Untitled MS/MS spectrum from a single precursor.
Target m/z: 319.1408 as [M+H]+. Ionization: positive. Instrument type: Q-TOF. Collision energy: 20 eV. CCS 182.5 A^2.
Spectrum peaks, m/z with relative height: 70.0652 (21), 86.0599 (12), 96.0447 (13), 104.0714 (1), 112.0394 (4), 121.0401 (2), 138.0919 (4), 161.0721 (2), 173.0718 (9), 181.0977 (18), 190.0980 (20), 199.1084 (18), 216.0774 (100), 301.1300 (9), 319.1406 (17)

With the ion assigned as [M+H]+, the free molecule has mass 319.1408 - 1.0073 = 318.1335.
Accurate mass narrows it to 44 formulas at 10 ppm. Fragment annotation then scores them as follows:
C15H18N4O4 +2.3 ppm, 100%
C13H23N2O5P -2.9 ppm, 96%
C9H19N8O3P +5.5 ppm, 100%
Candidate C15H18N4O4 preferred (+2.3 ppm, RDBE 9); candidates such as C9H19N8O3P achieve the same coverage only with more heteroatom kinds.
Assign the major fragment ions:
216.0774 C11H10N3O2+, loss of C4H9NO2
199.1084 C9H15N2O3+, loss of C6H4N2O
190.0980 C10H12N3O+, loss of C5H7NO3
181.0977 C9H13N2O2+, loss of C6H6N2O2
96.0447 C5H6NO+, loss of C10H13N3O3
86.0599 C4H8NO+, loss of C11H11N3O3
70.0652 C4H8N+, loss of C11H11N3O4; pyrrolinium (proline/pyrrolidine immonium)
Hence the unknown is N#Cc1ccc(OC2CCN(C(=O)NCCCC(=O)O)C2)nc1, corresponding to C15H18N4O4.
